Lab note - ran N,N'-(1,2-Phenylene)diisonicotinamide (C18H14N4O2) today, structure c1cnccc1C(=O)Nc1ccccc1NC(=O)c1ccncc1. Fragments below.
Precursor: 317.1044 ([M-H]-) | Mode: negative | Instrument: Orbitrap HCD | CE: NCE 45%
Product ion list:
'238.0612': 1000,
'317.1035': 229,
'195.0554': 220,
'159.0191': 214,
'211.0741': 87,
'210.0664': 34,
'44.9977': 21
